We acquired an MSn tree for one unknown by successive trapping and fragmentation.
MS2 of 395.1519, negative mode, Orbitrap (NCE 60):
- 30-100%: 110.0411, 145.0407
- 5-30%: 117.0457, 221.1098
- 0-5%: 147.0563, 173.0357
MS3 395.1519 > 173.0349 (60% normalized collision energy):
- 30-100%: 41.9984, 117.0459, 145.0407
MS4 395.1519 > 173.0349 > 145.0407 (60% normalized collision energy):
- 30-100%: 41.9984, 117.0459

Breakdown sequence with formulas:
C21H20FN4O3- -(C12H15FN2O)-> C9H5N2O2- -(CO)-> C8H5N2O-
Adduct: [M-H]-
Formula: C21H21FN4O3
Smiles: O=C(Nc1cccc(F)c1)C1CCN(C(=O)Cn2c(=O)[nH]c3ccccc32)CC1
